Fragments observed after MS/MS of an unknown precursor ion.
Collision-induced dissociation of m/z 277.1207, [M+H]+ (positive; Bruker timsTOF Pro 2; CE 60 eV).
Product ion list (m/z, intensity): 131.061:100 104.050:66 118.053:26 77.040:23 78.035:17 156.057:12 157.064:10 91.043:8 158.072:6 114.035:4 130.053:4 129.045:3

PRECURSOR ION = C15H13N6+
FORMULA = C15H12N6
SMILES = N#Cc1ccc(NCc2cccnc2-n2cccn2)nc1
